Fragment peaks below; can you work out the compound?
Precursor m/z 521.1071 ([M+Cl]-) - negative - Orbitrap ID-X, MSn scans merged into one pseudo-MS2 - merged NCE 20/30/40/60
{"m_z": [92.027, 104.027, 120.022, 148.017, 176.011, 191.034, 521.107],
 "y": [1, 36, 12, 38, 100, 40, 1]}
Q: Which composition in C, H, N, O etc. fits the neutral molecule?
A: C21H26O13
Q: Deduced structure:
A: COc1cc2ccc(=O)oc2cc1OC1OC(COC2OCC(O)C(O)C2O)C(O)C(O)C1O
Q: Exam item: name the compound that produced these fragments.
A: Fabiatrin
